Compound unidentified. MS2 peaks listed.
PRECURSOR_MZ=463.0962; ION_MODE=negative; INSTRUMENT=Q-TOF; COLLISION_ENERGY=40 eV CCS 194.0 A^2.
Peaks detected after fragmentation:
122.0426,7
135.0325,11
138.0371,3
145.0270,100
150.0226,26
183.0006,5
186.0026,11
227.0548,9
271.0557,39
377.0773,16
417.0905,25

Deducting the [M+HCOO]- adduct from the precursor gives 463.0962 - 44.9982 = 418.0980 Da.
255 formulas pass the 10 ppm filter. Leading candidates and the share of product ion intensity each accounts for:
C11H18F4N8OS2 -0.3 ppm, 100%
C18H19ClN6O2S +0.3 ppm, 100%
C18H18F4N2O3S +1.4 ppm, 100%
C18H18F4N2O3S and C11H18F4N8OS2 tie on the fragments. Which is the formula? C18H18F4N2O3S (+1.4 ppm, RDBE 9).
Here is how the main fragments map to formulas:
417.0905 C18H17F4N2O3S-, loss of formic acid from the adduct (CH2O2)
377.0773 C18H15F2N2O3S-, loss of CH4F2O2
271.0557 C11H12FN2O3S-, loss of C8H7F3O2
186.0026 C7H5FNO2S-, loss of C12H14F3NO3
150.0226 C4H8NO3S-, loss of C15H11F4NO2
145.0270 C7H4F3-, loss of C12H15FN2O5S
Taken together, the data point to O=S(=O)(c1cc(NCc2ccccc2C(F)(F)F)ccc1F)N1CCOCC1 (C18H18F4N2O3S).
